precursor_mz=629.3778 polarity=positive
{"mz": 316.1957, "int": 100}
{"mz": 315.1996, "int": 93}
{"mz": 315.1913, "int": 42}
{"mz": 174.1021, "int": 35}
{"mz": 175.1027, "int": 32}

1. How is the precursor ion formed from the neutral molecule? [2M+H]+
2. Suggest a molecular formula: C16H22N6O
3. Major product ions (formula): 315.1913 C16H23N6O+; 174.1021 C10H12N3+
4. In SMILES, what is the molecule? COC1CC(c2nnc3n2CCC3)N(c2ncc(C)c(C)n2)C1
5. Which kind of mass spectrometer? Bruker timsTOF Pro 2
6. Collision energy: 40 eV
7. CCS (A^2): 235.2
